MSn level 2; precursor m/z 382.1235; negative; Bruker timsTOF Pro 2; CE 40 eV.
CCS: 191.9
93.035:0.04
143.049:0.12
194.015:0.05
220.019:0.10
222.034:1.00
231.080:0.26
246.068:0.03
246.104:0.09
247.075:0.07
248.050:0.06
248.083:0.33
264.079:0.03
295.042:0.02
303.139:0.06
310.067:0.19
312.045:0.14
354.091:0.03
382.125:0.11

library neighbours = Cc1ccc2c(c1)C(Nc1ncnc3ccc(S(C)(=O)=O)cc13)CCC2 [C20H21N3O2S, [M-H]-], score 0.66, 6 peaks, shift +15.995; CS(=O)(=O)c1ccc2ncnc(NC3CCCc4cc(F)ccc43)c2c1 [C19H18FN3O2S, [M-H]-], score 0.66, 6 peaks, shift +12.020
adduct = [M-H]-
formula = C20H21N3O3S
fragments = 312.045 C15H10N3O3S-, 310.067 C16H12N3O2S-, 303.139 C19H17N3O-, 248.083 C15H10N3O-, 246.104 C16H12N3-, 222.034 C9H8N3O2S-, 220.019 C9H6N3O2S-, 194.015 C8H6N2O2S-
smiles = CS(=O)(=O)c1ccc2ncnc(NCc3ccccc3OC3CCC3)c2c1
